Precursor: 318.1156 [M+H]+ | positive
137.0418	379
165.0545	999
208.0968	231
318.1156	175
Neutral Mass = 317.1086
Candidate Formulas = C17H19NO3S (-0.8 ppm), C8H21FN5O3PS (-1.1 ppm), C12H26Cl2NO2P (+1.6 ppm), C10H22ClFN3O3P (+3.8 ppm); 24 CHNOPSFCl formulas within 5 ppm
Formula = C17H19NO3S
Smiles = COc1cc(OC)cc(C(=O)NCCSc2ccccc2)c1
Instrument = Orbitrap ID-X
Collision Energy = 15% (normalized)
